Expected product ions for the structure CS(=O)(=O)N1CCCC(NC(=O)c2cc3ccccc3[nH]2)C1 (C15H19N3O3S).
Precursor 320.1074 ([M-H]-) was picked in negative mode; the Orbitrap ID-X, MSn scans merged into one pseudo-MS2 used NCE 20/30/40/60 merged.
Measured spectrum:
61.9706:0.06
63.9624:0.20
78.9733:0.29
93.9966:0.29
116.0505:1.00
225.1030:0.22
242.1296:0.97
320.1070:0.50
